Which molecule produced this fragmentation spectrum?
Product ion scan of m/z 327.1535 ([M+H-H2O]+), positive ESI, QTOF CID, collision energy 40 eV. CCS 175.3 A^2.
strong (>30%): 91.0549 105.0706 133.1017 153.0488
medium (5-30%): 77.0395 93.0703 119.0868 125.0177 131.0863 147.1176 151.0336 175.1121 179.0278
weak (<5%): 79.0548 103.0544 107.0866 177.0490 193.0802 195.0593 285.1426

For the [M+H-H2O]+ case the neutral comes to 327.1535 + 17.0033 = 344.1568 Da.
Of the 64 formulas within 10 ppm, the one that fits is C19H24N2O2S (+2.7 ppm, RDBE 9).
Fragment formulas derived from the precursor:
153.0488 C7H9N2S+, loss of C12H14O
133.1017 C10H13+, loss of C9H10N2OS
105.0706 C8H9+, loss of C11H14N2OS
93.0703 C7H9+, loss of C12H14N2OS
91.0549 C7H7+, loss of C12H16N2OS
Annotation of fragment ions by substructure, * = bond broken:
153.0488 *Nc1sc(CC)cc1C#N
133.1017 *C12CC3CC(C1)CC(*)(C3)C2
Best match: CCc1cc(C#N)c(NC(=O)CC23CC4CC(CC(O)(C4)C2)C3)s1 [C19H24N2O2S]
